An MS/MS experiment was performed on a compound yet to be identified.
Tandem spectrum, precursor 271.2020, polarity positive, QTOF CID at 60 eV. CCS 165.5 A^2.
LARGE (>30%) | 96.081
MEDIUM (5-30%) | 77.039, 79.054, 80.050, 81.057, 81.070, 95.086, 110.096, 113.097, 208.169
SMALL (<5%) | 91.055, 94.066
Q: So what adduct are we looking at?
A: [M+H]+
Q: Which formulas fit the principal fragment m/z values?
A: 113.097 C7H13O+; 96.081 C6H10N+; 81.057 C5H7N+; 80.050 C5H6N+; 79.054 C6H7+
Q: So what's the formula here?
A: C14H26N2O3
Q: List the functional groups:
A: amide, alcohol, tertiary amine, piperidine
Q: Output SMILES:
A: NC(=O)CC1(O)CCCN(CCC2CCOCC2)C1
Q: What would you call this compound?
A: 2-{3-hydroxy-1-[2-(oxan-4-yl)ethyl]piperidin-3-yl}acetamide
